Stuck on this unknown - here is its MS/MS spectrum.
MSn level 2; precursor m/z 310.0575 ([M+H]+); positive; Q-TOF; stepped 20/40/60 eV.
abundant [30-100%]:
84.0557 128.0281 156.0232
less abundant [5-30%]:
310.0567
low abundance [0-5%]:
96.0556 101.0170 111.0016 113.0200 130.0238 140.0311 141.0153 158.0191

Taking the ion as [M+H]+, the neutral mass is 310.0575 - 1.0073 = 309.0502 Da.
Accurate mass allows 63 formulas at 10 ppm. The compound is C12H9F2N5OS (+2.1 ppm, 10 rings plus double bonds).
Fragment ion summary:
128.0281 C4H6N3S+, loss of C8H4F2N2O
84.0557 C3H6N3+, loss of C9H4F2N2OS
The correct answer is 3-(3,4-difluorophenyl)-5-{[(1-methyl-1H-1,2,4-triazol-5-yl)sulfanyl]methyl}-1,2,4-oxadiazole, C12H9F2N5OS, SMILES Fc1cc(-c2noc(CSc3ncnn3C)n2)ccc1F.
